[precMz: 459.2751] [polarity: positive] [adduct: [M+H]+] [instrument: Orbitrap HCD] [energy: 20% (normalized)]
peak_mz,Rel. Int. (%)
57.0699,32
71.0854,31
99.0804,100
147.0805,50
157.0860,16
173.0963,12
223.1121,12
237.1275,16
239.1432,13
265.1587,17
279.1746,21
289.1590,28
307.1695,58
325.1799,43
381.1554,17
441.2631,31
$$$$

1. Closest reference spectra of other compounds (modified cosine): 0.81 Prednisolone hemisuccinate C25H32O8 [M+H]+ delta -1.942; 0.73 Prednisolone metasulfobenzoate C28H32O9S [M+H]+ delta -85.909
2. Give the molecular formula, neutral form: C27H38O6
3. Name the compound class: Lipids and lipid-like molecules > Steroids and steroid derivatives > Pregnane steroids
4. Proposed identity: prednisolone tebutate
5. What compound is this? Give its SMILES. O=C(CC(C)(C)C)OCC(=O)C1(O)CCC2C3CCC4=CC(=O)C=CC4(C)C3C(O)CC21C
